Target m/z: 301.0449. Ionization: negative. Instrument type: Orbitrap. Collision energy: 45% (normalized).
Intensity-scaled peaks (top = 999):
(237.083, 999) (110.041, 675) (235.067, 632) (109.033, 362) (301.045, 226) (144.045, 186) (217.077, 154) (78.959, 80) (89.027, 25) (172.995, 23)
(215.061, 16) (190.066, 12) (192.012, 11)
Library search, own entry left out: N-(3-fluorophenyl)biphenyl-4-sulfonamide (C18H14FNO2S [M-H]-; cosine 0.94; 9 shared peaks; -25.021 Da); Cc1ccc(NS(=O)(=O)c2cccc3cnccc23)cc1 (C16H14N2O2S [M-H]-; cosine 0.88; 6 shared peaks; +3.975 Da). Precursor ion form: [M-H]-. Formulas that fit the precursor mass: C15H11FN2O2S (-1.2 ppm), C10H11F5N2OS (+3.1 ppm), C17H15ClOS (-3.4 ppm); 35 CHNOPSFCl formulas within 5 ppm. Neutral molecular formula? C15H11FN2O2S. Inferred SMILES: O=S(=O)(Nc1cccc(F)c1)c1ccc2ncccc2c1.
